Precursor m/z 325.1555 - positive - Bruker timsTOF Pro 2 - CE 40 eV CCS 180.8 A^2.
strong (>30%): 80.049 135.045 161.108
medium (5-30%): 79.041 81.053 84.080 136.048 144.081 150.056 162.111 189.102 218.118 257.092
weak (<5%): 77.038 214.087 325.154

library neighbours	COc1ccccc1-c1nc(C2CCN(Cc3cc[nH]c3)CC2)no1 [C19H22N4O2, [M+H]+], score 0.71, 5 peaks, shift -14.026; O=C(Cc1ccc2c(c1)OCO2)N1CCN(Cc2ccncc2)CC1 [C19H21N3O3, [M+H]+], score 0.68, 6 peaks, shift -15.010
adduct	[M+H]+
formula	C19H20N2O3
name	N-[(1,3-dioxaindan-5-yl)methyl]-N-cyclopentylpyridine-4-carboxamide
smiles	O=C(c1ccncc1)N(Cc1ccc2c(c1)OCO2)C1CCCC1
